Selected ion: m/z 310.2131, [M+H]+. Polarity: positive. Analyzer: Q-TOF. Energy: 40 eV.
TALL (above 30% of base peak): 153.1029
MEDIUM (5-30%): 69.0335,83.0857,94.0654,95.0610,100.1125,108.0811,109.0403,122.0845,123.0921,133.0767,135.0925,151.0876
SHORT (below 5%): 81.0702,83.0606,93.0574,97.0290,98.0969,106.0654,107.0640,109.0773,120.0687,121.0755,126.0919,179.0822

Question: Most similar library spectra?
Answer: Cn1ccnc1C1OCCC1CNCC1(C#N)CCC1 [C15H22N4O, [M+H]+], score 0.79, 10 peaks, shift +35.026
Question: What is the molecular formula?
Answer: C16H27N3O3
Question: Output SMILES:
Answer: CCC(CC)(CNC(=O)C1CCOC1c1ccnn1C)OC
